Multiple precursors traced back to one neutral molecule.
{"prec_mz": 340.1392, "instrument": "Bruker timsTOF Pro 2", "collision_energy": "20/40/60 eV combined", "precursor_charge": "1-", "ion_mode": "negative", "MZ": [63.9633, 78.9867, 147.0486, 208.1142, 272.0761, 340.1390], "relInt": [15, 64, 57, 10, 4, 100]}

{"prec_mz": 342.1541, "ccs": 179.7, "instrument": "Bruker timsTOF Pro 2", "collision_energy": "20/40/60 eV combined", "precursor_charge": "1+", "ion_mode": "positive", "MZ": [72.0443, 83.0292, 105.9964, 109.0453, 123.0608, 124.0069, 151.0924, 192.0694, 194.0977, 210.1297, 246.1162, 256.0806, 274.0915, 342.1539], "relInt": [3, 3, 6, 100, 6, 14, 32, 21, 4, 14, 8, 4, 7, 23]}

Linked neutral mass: 341.1465 from 340.1392 as [M-H]-; 341.1468 from 342.1541 as [M+H]+
FORMULA: C17H24FNO3S
FRAGMENTS: from the [M-H]- precursor, 272.0761 C12H15FNO3S-, 208.1142 C12H15FNO-, 147.0486 C6H11O2S-, 78.9867 CH3O2S-, 63.9633 O2S-
SMILES: CC(C)(CNC(=O)CS(=O)(=O)C1CCCC1)c1ccc(F)cc1
NAME: 2-(cyclopentanesulfonyl)-N-[2-(4-fluorophenyl)-2-methylpropyl]acetamide
